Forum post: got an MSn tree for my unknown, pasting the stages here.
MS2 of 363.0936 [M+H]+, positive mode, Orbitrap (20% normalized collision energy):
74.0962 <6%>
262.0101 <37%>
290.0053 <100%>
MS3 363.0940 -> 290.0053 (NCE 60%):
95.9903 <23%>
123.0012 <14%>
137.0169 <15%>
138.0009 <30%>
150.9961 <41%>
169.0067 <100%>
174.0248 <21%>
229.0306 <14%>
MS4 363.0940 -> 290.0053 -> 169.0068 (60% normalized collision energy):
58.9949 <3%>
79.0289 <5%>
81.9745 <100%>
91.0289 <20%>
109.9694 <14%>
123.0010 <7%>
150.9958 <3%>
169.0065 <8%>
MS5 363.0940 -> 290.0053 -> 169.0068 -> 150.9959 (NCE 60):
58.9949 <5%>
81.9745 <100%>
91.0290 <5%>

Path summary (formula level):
C16H19N4O2S2+ -(C4H11N)-> C12H8N3O2S2+
formula	C16H18N4O2S2
smiles	CCN(CC)C(=O)Cn1nc(-c2cccs2)c2sc(C)nc2c1=O
